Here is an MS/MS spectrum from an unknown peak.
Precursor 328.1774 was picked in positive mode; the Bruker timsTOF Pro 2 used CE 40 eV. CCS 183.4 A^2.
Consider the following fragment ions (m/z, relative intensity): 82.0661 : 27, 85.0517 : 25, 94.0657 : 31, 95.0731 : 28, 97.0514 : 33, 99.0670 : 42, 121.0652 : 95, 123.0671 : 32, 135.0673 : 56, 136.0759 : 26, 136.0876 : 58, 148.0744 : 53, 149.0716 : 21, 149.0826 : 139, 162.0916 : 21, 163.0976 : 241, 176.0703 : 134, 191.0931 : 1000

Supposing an [M+H]+ ion, M works out to 328.1774 - 1.0073 = 327.1701 Da.
Taking C17H21N5O2 from the 30 candidates at 10 ppm (+1.8 ppm error, RDBE 10).
So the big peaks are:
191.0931 C9H11N4O+, loss of C8H11NO
163.0976 C8H11N4+, loss of C9H11NO2
149.0826 C7H9N4+, loss of C10H13NO2
136.0876 C7H10N3+, loss of C10H12N2O2
121.0652 C8H9O+, loss of C9H13N5O
Fragment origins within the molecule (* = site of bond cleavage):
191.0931 *C(=O)C1=C(C)N(C)c2ncnn2C1C
163.0976 *C1=C(C)N(C)c2ncnn2C1C
121.0652 *CCOc1ccccc1
Identified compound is 4,5,7-trimethyl-N-(2-phenoxyethyl)-4H,7H-[1,2,4]triazolo[1,5-a]pyrimidine-6-carboxamide; C17H21N5O2; CC1=C(C(=O)NCCOc2ccccc2)C(C)n2ncnc2N1C
